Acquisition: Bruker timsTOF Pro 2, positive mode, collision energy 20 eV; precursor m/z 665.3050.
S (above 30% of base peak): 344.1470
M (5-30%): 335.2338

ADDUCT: [2M+Na]+
FORMULA: C17H23NO5
